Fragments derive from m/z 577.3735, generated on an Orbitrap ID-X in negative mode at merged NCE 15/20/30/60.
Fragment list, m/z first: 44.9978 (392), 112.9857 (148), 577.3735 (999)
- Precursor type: [M+HCOO]-
- Give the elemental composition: C32H52O6
- Class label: Lipids and lipid-like molecules > Prenol lipids > Triterpenoids
- Best-matching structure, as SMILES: CC(=O)OC(C(O)CC(C)C1=C2CC(O)C3C4(C)CCC(=O)C(C)(C)C4CCC3(C)C2(C)CC1)C(C)(C)O
- Identify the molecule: alisol A 24-acetate
